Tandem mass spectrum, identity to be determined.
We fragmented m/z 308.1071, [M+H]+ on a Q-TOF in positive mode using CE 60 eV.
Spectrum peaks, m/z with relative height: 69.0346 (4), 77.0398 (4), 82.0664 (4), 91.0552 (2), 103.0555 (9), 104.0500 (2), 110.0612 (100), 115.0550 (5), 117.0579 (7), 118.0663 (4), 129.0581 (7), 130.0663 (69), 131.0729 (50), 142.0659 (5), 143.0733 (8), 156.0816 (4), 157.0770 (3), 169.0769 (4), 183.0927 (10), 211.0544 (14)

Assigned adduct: [M+H]+. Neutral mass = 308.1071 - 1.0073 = 307.0998 Da.
Taking C14H17N3O3S from the 45 candidates at 10 ppm (+2.5 ppm error, RDBE 8).
Subformula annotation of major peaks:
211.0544 C9H11N2O2S+, loss of C5H7NO
183.0927 C12H11N2+, loss of C2H7NO3S
131.0729 C9H9N+, loss of C5H9N2O3S
130.0663 C9H8N+, loss of C5H10N2O3S
110.0612 C6H8NO+, loss of C8H10N2O2S
Structural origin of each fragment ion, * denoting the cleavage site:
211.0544 *CN1CCc2ccc(S(N)(=O)=O)cc21
131.0729 *CN1CCc2ccc(*)cc21
130.0663 *CN1CCc2ccc(*)cc21
110.0612 *Cc1nc(C)c(C)o1
Structure: Cc1nc(CN2CCc3ccc(S(N)(=O)=O)cc32)oc1C (C14H17N3O3S).
